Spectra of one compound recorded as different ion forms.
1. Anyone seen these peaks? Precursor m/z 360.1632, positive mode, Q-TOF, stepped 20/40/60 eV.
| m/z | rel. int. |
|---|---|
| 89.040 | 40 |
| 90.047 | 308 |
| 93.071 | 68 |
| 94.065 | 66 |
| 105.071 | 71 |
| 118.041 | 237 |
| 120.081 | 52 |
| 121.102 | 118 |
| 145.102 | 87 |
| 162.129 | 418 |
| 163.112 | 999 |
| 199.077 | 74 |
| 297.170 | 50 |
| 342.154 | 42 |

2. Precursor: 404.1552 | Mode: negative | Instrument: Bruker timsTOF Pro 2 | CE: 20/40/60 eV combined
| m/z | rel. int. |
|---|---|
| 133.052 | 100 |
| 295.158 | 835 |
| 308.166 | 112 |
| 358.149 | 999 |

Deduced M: 359.1559 from 360.1632 as [M+H]+; 359.1570 from 404.1552 as [M+HCOO]-.
Elemental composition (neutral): C20H25NO3S
Top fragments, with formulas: from the [M+HCOO]- precursor, 358.149 C20H24NO3S-
SMILES: c1(C)cc2c(o1)CC(C)(C)CC2NC(=O)c1cccc(CS(C)=O)c1
